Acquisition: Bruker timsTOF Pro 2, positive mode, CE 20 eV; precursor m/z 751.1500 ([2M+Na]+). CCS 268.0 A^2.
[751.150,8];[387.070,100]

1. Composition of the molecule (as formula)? C16H14F2N4O2S
